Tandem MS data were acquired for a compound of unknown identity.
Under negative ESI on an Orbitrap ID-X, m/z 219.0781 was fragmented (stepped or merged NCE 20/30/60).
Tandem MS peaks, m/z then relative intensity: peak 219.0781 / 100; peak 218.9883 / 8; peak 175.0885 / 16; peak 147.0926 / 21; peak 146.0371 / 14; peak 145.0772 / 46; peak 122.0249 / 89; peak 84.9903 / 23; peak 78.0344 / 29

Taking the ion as [M-H]-, the neutral mass is 219.0781 + 1.0073 = 220.0854 Da.
Candidates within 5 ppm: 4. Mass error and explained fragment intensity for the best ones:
C8H13FN2O4 -2.5 ppm, 19%
C11H12N2O3 +2.7 ppm, 90%
C9H14F2N2S +3.6 ppm, 21%
The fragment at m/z 122.0249 argues against C9H14F2N2S, since only C11H12N2O3 gives a fit, namely C6H4NO2-.
Formula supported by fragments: C11H12N2O3, +2.7 ppm, RDBE 7.
Fragment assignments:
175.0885 C10H11N2O-, loss of carbon dioxide (CO2)
147.0926 C9H11N2-, loss of C2O3
145.0772 C9H9N2-, loss of C2H2O3
122.0249 C6H4NO2-, loss of C5H7NO
78.0344 C5H4N-, loss of C6H7NO3
Taken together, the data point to O=C(O)c1cccc(C(=O)N2CCCC2)n1 (C11H12N2O3).
